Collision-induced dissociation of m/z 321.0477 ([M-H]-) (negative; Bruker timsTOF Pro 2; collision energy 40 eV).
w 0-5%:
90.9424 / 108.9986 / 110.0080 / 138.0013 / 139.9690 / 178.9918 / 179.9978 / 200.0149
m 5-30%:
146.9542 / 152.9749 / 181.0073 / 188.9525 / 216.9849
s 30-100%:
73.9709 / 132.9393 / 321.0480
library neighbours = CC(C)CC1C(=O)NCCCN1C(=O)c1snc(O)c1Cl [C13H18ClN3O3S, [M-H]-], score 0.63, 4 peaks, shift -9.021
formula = C15H15ClN2O2S
fragments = 188.9525 C5H2ClN2O2S-; 181.0073 C7H5N2O2S-; 132.9393 C3ClNOS-
rdbe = 9
smiles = C=CCN(CCc1ccccc1)C(=O)c1snc(O)c1Cl
name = 4-chloro-3-hydroxy-N-(2-phenylethyl)-N-(prop-2-en-1-yl)-1,2-thiazole-5-carboxamide
